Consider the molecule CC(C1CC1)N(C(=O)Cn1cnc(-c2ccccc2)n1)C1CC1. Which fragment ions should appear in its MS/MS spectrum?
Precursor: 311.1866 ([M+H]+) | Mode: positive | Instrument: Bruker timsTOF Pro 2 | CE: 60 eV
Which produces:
TALL (> 30 %):
104.0500 [C7H6N+] 146.0720 [C8H8N3+]
MEDIUM (5–30 %):
70.0649 [C4H8N+] 77.0386 [C6H5+] 119.0606 158.0721 [C9H8N3+]
